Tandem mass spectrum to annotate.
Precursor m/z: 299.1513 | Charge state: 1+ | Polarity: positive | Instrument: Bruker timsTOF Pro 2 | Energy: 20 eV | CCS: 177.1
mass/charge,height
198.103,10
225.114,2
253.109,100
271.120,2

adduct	[M+H]+
neutral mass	298.1430
formula	C16H18N4O2
smiles	CCOC(=O)c1cnc(N2CCC(c3ccncc3)C2)cn1
name	ethyl 5-[3-(pyridin-4-yl)pyrrolidin-1-yl]pyrazine-2-carboxylate
